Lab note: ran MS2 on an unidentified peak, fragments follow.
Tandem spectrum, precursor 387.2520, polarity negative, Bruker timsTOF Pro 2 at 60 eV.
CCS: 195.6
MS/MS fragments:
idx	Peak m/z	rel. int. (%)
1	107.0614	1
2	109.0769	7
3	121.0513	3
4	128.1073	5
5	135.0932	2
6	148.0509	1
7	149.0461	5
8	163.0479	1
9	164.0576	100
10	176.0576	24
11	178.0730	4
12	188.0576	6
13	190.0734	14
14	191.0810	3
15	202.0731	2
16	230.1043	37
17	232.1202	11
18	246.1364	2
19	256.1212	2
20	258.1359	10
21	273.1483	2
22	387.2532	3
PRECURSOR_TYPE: [M-H]-
Molecular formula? C20H32N6O2
Structure, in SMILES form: CC(NC(=O)C(C)(C)C(C)C)C1CCCN(c2nc3c(cnn3C)c(=O)[nH]2)C1
Best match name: 2,2,3-trimethyl-N-[1-(1-{1-methyl-4-oxo-1H,4H,5H-pyrazolo[3,4-d]pyrimidin-6-yl}piperidin-3-yl)ethyl]butanamide
